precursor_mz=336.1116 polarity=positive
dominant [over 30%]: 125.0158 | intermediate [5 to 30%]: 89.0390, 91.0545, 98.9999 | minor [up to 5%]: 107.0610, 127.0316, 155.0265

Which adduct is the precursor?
[M+H]+
State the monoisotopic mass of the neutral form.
335.1037
Formulas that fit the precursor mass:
C16H18ClN3O3 (+2.0 ppm), C11H23F2NO4S2 (+2.0 ppm), C14H14FN5O4 (+4.0 ppm), C22H13N3O (-4.6 ppm), C16H21Cl2F2N (+7.2 ppm); 73 CHNOPSFCl formulas within 10 ppm
Chemical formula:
C16H18ClN3O3
Structure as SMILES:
COc1ccc(Cl)cc1CNC(=O)Cn1cc2c(n1)CCOC2
Which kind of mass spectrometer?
Bruker timsTOF Pro 2
Which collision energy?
60 eV
Collision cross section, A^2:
185.6
